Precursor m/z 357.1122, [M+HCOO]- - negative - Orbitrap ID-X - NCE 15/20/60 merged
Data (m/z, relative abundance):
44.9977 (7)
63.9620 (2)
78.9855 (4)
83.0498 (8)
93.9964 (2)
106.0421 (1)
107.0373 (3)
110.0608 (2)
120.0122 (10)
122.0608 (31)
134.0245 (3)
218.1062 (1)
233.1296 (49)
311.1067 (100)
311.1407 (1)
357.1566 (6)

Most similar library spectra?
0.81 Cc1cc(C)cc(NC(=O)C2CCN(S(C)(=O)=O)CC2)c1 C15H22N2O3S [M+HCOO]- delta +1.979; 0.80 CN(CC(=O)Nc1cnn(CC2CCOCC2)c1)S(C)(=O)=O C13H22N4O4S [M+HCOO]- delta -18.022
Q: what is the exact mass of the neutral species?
312.1144
Elemental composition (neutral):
C14H20N2O4S
Elucidated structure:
COc1ccccc1NC(=O)C1CCCN(S(C)(=O)=O)C1
